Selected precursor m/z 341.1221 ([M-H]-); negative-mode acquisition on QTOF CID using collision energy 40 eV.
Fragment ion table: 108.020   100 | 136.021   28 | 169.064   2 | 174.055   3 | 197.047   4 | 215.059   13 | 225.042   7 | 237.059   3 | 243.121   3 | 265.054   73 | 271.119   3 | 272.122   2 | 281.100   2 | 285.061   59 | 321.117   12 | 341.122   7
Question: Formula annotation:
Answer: C15H17F3N4O2
Question: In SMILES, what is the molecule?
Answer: CC(C)(C)n1ccc(NC(=O)c2cccc(OCC(F)(F)F)n2)n1
Question: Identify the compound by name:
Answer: N-(1-tert-butyl-1H-pyrazol-3-yl)-6-(2,2,2-trifluoroethoxy)pyridine-2-carboxamide
